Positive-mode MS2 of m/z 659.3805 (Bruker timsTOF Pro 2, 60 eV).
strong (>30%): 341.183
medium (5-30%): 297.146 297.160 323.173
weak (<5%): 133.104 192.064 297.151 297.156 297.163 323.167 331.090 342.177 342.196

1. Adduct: [2M+Na]+
2. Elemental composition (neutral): C18H26N2O3
3. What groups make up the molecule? amide, alcohol, benzene ring
4. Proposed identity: 2-(cyclopropylformamido)-3-hydroxy-N-[(2,4,6-trimethylphenyl)methyl]butanamide
5. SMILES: Cc1cc(C)c(CNC(=O)C(NC(=O)C2CC2)C(C)O)c(C)c1
